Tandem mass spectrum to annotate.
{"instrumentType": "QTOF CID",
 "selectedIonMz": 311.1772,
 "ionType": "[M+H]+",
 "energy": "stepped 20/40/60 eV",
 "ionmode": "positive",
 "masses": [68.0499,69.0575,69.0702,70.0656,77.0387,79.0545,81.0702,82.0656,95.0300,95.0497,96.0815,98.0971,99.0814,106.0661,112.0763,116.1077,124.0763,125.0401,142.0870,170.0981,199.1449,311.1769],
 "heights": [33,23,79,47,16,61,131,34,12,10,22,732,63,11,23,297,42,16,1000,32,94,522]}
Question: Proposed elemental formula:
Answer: C16H23FN2O3
Question: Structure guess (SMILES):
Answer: CC(COc1ccc(F)cc1)NC(=O)N1CCC(C(C)O)C1
